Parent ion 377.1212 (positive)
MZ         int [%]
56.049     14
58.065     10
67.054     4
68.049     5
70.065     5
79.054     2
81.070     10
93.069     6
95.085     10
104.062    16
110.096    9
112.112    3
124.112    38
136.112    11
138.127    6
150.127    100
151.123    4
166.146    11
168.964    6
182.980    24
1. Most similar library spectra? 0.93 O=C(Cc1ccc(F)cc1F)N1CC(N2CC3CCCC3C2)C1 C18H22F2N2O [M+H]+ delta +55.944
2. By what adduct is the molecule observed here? [M+H]+
3. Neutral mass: 376.1150
4. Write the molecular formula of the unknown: C19H25BrN2O
5. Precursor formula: C19H26BrN2O+
6. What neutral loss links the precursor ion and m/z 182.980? C11H18N2O
7. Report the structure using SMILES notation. O=C(CCc1ccccc1Br)N1CC(N2CC3CCCC3C2)C1
8. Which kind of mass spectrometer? Orbitrap ID-X
9. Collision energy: NCE 60%
